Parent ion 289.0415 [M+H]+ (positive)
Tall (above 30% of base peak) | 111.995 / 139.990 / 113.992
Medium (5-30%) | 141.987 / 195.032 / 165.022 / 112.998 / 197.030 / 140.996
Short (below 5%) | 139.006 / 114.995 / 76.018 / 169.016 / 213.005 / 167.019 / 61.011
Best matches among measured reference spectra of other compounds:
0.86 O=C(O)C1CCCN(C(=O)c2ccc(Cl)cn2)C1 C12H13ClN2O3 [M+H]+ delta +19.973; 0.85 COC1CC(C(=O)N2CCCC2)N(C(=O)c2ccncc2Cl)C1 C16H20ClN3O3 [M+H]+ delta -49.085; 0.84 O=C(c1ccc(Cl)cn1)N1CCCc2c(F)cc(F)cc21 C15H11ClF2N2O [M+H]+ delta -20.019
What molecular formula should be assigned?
C11H13ClN2O3S
Annotation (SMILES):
CSCCC(NC(=O)c1cc(Cl)ccn1)C(=O)O
Which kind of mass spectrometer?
Bruker timsTOF Pro 2
Which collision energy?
40 eV
Collision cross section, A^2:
162.0
